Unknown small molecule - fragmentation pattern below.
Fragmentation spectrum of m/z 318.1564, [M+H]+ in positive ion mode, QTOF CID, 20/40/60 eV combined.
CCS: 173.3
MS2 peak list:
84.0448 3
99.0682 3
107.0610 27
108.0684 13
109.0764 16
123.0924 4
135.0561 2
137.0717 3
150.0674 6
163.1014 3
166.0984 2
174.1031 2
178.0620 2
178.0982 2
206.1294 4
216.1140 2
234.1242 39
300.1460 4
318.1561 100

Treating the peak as [M+H]+ leaves a neutral of 318.1564 - 1.0073 = 317.1491 Da.
10 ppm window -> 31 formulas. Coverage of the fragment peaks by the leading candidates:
C15H19N5O3 +1.1 ppm, 100%
C10H20ClN9O +3.8 ppm, 98%
C9H20N9O2P +4.3 ppm, 100%
Tied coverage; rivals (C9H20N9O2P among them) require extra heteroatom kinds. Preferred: C15H19N5O3, +1.1 ppm, RDBE 9.
Fragments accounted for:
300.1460 C15H18N5O2+, loss of water (H2O)
234.1242 C12H16N3O2+, loss of C3H4N2O
206.1294 C11H16N3O+, loss of C4H4N2O2
150.0674 C7H8N3O+, loss of C8H12N2O2
123.0924 C7H11N2+, loss of C8H9N3O3
109.0764 C6H9N2+, loss of C9H11N3O3
108.0684 C6H8N2+, loss of C9H12N3O3
107.0610 C6H7N2+, loss of C9H13N3O3
Q: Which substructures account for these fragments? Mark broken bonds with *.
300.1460 *CCN(C(=O)c1cc(C)nc(C)n1)C(c1nc(C)no1)C(*)C
234.1242 *C1C(C)OCCN1C(=O)c1cc(C)nc(C)n1
150.0674 *N(*)C(=O)c1cc(C)nc(C)n1
109.0764 *c1cc(C)nc(C)n1
Taken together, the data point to Cc1cc(C(=O)N2CCOC(C)C2c2nc(C)no2)nc(C)n1 (C15H19N5O3).
